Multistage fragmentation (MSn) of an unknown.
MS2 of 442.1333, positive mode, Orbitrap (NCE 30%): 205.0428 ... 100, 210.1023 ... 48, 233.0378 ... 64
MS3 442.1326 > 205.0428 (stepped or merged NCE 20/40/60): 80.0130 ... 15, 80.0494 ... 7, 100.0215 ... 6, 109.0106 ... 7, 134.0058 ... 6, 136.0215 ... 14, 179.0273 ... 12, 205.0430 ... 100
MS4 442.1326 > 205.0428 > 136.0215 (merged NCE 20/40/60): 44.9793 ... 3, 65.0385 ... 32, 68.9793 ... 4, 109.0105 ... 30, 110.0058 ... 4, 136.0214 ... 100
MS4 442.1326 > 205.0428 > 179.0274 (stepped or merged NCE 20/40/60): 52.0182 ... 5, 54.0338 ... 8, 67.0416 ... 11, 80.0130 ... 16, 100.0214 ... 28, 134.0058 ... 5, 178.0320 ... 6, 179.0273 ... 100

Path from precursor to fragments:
C24H20N5O2S+ -(C14H11N3O)-> C10H9N2OS+ -(C2H2)-> C8H7N2OS+
1. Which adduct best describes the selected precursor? [M+H]+
2. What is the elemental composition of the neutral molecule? C24H19N5O2S
3. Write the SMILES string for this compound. CC(C(=O)Nc1ccccc1-c1cn2ccccc2n1)n1nc(-c2cccs2)ccc1=O
